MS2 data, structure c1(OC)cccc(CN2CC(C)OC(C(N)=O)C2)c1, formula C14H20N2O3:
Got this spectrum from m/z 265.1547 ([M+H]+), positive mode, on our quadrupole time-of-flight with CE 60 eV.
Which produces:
# > 30 %
77.0388 [C6H5+] 78.0463 [C6H6+] 91.0544 [C7H7+] 121.0650 [C8H9O+]
# 5–30 %
65.0389 [C5H5+] 106.0412 [C7H6O+]
